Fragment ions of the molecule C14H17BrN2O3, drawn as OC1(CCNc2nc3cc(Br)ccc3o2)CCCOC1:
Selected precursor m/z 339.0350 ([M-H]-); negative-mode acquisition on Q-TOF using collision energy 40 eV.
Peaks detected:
210.952 (100, C7H4BrN2O-), 209.944 (94, C7H3BrN2O-), 195.941 (26, C7H3BrNO-), 339.036 (17, C14H16BrN2O3-), 78.920 (9, Br-), 311.005 (6, C12H12BrN2O3-), 238.983 (5, C9H8BrN2O-), 185.955 (5), 224.967 (4, C8H6BrN2O-)
